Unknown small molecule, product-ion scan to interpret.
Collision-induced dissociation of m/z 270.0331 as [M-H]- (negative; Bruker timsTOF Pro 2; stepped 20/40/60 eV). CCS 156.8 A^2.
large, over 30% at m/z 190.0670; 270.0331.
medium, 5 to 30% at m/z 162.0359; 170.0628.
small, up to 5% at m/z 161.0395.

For [M-H]- the neutral molecule weighs 270.0331 + 1.0073 = 271.0404.
formula_candidates=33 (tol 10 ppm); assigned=C12H11ClFNO3; error=-2.9 ppm; rdbe=7
How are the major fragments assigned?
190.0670 C11H9FNO-, loss of CHClO2
162.0359 C9H5FNO-, loss of C3H5ClO2
161.0395 C10H6FO-, loss of C2H4ClNO2
Pretty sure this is (2R)-1-(2-chloro-4-fluorobenzoyl)pyrrolidine-2-carboxylic acid, C12H11ClFNO3, SMILES O=C(O)C1CCCN1C(=O)c1ccc(F)cc1Cl.
Caveat: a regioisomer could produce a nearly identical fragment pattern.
